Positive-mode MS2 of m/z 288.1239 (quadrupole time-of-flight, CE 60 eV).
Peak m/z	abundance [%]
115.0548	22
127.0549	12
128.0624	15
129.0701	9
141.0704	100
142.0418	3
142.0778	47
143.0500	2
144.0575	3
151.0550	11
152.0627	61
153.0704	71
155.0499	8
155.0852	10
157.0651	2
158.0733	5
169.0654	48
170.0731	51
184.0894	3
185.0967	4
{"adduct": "[M+H]+", "formula": "C16H17NO4", "groups": "carboxylic acid; amide; methoxy; benzene ring", "smiles": "COc1ccc2cc(C(C)C(=O)NCC(=O)O)ccc2c1", "name": "2-[(2S)-2-(6-methoxynaphthalen-2-yl)propanamido]acetic acid"}
